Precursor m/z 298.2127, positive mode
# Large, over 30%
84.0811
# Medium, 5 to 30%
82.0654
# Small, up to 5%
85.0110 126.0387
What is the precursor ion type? [M+H]+
MolecularFormula: C15H27N3O3
Can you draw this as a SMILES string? COC(=O)CCCN1CCN(C(=O)C2CCCN2C)CC1
Instrument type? Bruker timsTOF Pro 2
Which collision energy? 60 eV
CCS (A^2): 174.2
